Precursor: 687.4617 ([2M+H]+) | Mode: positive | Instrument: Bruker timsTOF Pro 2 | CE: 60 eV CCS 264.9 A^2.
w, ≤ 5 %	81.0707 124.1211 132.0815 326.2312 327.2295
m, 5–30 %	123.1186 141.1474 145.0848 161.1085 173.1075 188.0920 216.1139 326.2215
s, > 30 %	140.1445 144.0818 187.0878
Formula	C20H29N3O2
Smiles	CC(O)(CNC(=O)NCCc1c[nH]c2ccccc12)C1CCCCC1
